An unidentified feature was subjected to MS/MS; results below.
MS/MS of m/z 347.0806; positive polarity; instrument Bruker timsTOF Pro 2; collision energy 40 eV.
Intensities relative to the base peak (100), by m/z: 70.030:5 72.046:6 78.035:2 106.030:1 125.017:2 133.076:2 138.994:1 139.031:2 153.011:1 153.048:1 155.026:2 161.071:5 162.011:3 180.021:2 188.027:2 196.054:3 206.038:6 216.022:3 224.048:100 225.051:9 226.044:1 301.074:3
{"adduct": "[M+H]+", "precursor_ion": "C17H16ClN2O4+", "fragments": "301.074 C16H14ClN2O2+; 224.048 C11H11ClNO2+; 206.038 C11H9ClNO+; 161.071 C9H9N2O+; 72.046 C3H6NO+; 70.030 C3H4NO+", "neutral_losses": "CH2O2 (formic acid (or H2O + CO)) to 301.074", "formula": "C17H15ClN2O4", "rdbe": "11", "groups": "carboxylic acid; amide; benzene ring; pyridine; morpholine; aryl chloride", "smiles": "O=C(O)c1ccc(C(=O)N2CCOC(c3ccc(Cl)cc3)C2)cn1", "name": "5-[2-(4-chlorophenyl)morpholine-4-carbonyl]pyridine-2-carboxylic acid"}
